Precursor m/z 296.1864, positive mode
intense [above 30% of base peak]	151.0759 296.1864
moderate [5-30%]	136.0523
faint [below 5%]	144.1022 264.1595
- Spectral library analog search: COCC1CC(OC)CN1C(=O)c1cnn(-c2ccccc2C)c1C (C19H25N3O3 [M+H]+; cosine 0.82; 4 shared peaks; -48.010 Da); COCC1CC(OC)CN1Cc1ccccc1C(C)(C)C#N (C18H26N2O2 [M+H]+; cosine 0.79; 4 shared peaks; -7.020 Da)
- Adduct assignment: [M+H]+
- Enter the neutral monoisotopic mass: 295.1784
- Which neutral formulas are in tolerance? C16H25NO4 (+2.6 ppm), C11H26ClN5O2 (+5.5 ppm), C9H22FN7O3 (+7.8 ppm), C11H23F2N5O2 (-9.7 ppm); 14 CHNOPSFCl formulas within 10 ppm
- Which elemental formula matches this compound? C16H25NO4
- Which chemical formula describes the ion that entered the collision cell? C16H26NO4+
- Note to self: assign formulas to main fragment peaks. 264.1595 C15H22NO3+; 151.0759 C9H11O2+; 144.1022 C7H14NO2+; 136.0523 C8H8O2+
- Structure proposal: COCC1CC(OC)CN1Cc1cccc(OC)c1OC
- Putative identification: (2S,4S)-1-[(2,3-dimethoxyphenyl)methyl]-4-methoxy-2-(methoxymethyl)pyrrolidine
- MS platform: Bruker timsTOF Pro 2
- Energy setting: 20 eV
- CCS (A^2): 164.0
